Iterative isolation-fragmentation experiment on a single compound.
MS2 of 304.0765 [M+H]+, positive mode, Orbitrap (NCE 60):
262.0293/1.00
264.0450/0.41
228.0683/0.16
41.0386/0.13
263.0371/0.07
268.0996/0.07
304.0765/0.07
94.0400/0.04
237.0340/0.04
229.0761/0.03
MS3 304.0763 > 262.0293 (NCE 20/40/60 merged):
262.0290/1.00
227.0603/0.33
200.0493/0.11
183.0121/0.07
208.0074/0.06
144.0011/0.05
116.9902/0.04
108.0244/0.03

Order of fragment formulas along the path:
C14H12ClFN5+ -(C3H6)-> C11H6ClFN5+
1. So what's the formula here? C14H11ClFN5
2. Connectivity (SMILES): Fc1ccc(Nc2ncnc3c2ncn3C2CC2)cc1Cl
